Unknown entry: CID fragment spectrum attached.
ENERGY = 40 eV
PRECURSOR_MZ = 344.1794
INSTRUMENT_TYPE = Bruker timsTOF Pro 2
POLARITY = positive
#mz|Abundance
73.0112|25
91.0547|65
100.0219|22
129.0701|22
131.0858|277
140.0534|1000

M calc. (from [M+H]+): 344.1794 - 1.0073 = 343.1721 Da
Accurate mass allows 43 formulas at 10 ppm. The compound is C19H25N3OS (+0.8 ppm, 9 rings plus double bonds).
Interpretation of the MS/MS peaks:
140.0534 C7H10NS+, loss of C12H16N2O
131.0858 C10H11+, loss of C9H15N3OS
91.0547 C7H7+, loss of C12H19N3OS; benzyl/tropylium
Pretty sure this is Cc1csc(C(C)(C)NCC(=O)NC(c2ccccc2)C2CC2)n1 - formula checks out as C19H25N3OS.
